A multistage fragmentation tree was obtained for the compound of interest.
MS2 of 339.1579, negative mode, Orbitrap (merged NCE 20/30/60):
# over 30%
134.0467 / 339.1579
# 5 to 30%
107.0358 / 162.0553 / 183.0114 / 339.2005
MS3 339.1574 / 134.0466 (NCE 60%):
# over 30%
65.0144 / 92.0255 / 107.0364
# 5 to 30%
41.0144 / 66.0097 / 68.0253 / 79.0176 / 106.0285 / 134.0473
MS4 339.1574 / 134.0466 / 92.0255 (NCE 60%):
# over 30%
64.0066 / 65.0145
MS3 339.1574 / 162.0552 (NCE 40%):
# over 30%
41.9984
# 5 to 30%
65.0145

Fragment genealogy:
C17H19N6O2-, minus C12H15NO2 gives C5H4N5-, minus CH2N2 gives C4H2N3-
C17H19N6O2-, minus C8H11N5 gives C9H8NO2-
adduct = [M-H]-
formula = C17H20N6O2
smiles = COc1c(C)ccc(NC(=O)C(C)n2cnc3c(N)ncnc32)c1C
